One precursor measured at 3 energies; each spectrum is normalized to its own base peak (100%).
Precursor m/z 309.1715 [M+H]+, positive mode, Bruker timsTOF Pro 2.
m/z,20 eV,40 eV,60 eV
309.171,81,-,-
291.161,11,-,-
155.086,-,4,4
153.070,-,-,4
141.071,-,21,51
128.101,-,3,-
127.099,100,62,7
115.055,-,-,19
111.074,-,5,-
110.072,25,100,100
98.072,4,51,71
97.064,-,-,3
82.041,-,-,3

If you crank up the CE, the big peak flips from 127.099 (C5H11N4+) to 110.072 (C5H8N3+).
{"fragments": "291.161 C18H19N4+; 141.071 C11H9+; 127.099 C5H11N4+; 110.072 C5H8N3+; 98.072 C4H8N3+", "formula": "C18H20N4O", "smiles": "Cn1cnnc1CCNC(=O)CCc1ccc2ccccc2c1"}
